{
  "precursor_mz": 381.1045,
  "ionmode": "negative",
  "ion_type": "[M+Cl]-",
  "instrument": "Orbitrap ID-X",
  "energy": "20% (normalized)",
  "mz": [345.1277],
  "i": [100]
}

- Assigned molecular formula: C18H22N2O3S
- Identify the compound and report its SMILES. c1(C)ccc(C)cc1S(=O)(=O)NCC(=O)NCCc1ccccc1
